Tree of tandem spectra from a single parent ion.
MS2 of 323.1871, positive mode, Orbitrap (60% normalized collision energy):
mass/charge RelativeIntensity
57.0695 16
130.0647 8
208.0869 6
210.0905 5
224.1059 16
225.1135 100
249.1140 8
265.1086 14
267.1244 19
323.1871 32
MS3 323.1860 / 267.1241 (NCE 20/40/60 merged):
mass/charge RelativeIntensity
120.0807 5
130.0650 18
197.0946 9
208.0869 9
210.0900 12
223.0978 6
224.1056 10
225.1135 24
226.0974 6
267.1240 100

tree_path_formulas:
C19H23N4O+, minus C4H8 gives C15H15N4O+
adduct	[M+H]+
formula	C19H22N4O
smiles	Cc1c(-c2cccc(NC(=O)CC(C)(C)C)c2)nc2ncccn12
